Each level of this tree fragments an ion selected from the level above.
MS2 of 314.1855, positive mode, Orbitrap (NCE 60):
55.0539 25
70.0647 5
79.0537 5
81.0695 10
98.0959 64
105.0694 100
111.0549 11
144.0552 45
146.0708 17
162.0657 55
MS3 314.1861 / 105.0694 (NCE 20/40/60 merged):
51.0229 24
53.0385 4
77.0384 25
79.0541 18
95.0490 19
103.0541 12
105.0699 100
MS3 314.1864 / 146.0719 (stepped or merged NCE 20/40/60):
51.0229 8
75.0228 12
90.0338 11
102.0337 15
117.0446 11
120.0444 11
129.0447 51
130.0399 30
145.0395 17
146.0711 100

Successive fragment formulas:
C18H24N3O2+, minus C10H16O2 gives C8H8N3+
Identify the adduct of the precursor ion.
[M+H]+
Elemental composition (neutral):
C18H23N3O2
Predicted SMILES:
CCOC(=O)c1nc(NC2CCCCCC2)c2ccccc2n1
